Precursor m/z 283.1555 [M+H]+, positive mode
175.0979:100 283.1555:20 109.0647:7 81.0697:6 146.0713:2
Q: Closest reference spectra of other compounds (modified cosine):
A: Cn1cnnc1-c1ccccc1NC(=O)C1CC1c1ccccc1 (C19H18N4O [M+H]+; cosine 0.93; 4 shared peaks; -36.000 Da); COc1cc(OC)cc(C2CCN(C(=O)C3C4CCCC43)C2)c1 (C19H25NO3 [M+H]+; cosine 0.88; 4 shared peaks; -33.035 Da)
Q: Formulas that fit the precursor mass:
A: C16H18N4O (+0.6 ppm), C12H23FO6 (+1.3 ppm), C8H22N6O3S (+2.9 ppm), C13H19FN4O2 (-3.5 ppm); 7 CHNOPSFCl formulas within 5 ppm
Q: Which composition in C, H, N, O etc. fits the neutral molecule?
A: C16H18N4O
Q: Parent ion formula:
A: C16H19N4O+
Q: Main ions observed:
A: 175.0979 C9H11N4+; 109.0647 C7H9O+; 81.0697 C6H9+
Q: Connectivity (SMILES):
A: O=C(NCc1nncn1-c1ccccc1)C1CC12CCC2
Q: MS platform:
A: Orbitrap ID-X
Q: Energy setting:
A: NCE 20%
